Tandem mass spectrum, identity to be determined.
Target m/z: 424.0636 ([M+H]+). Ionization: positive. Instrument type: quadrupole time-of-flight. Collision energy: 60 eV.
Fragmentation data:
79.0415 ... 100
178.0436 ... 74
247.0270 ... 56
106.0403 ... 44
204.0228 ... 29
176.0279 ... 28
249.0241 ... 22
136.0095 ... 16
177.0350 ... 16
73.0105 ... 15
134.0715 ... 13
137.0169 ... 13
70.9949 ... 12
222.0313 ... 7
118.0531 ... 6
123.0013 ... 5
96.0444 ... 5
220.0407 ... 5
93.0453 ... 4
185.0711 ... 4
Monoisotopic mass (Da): 423.0557. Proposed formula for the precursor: C20H15ClN5O2S+. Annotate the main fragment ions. 247.0270 C12H8ClN2O2+, 204.0228 C9H6N3OS+, 185.0711 C11H9N2O+, 178.0436 C8H8N3S+, 176.0279 C8H6N3S+, 123.0013 C5H3N2S+, 96.0444 C5H6NO+, 79.0415 C5H5N+. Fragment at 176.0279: C8H6N3S+. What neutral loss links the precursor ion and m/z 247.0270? C8H7N3S. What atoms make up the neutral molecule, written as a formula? C20H14ClN5O2S. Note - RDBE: 16. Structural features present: amide; benzene ring; pyridine; thiazole; pyrimidine; aryl chloride. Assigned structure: c1(-c2nc(C)c(C(=O)Nc3ccc(Oc4ccncc4)c(Cl)c3)s2)ncccn1. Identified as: N-[3-chloro-4-(pyridin-4-yloxy)phenyl]-4-methyl-2-(pyrimidin-2-yl)-1,3-thiazole-5-carboxamide.
